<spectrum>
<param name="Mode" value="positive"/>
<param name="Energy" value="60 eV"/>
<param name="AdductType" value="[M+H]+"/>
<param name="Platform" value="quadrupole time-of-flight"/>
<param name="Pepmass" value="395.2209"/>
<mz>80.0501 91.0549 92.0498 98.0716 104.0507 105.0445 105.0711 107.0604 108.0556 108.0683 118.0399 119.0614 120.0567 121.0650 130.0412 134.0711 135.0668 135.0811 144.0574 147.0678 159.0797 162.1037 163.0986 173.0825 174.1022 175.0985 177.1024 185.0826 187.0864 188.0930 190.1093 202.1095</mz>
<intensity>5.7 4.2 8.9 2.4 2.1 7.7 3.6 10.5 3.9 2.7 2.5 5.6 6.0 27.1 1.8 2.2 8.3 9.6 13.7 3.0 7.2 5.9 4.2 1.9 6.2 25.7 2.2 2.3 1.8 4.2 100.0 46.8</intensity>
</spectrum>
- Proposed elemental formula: C21H26N6O2
- Suggested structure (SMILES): CCc1nnc(C2CN(C(=O)CCCc3ccc(OC)cc3)Cc3c[nH]nc32)[nH]1
